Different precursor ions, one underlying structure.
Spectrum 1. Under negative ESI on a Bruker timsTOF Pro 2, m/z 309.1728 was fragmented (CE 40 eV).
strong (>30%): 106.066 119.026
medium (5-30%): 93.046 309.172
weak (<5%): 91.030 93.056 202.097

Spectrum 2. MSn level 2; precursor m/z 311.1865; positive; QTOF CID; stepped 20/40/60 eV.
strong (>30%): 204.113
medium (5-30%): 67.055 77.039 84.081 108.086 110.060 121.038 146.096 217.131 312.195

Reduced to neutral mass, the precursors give 310.1801 from 309.1728 as [M-H]-, 310.1792 from 311.1865 as [M+H]+.
Formula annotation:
C18H22N4O
MS2 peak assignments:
from the [M+H]+ precursor, 204.113 C11H14N3O+, 146.096 C10H12N+, 121.038 C6H5N2O+, 84.081 C5H10N+, 77.039 C6H5+
What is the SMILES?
c1cccc(N(C)C2CCN(C(=O)Nc3ccncc3)CC2)c1
